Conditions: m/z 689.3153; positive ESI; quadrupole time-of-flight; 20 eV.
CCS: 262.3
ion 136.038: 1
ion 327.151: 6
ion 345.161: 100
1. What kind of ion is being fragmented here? [2M+H]+
2. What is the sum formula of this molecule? C19H21FN2O3
3. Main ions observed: 345.161 C19H22FN2O3+
4. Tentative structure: COc1ncccc1C(=O)N1CCC(O)(Cc2cccc(F)c2)CC1
